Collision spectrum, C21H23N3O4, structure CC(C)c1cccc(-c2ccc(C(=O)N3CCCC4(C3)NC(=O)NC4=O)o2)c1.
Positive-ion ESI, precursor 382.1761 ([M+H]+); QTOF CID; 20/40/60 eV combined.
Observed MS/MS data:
{"peak_list": [[125.072, 26], [141.071, 48], [142.079, 50], [157.102, 603], [196.073, 60], [213.092, 999], [382.176, 201]]}
CCS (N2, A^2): 197.9
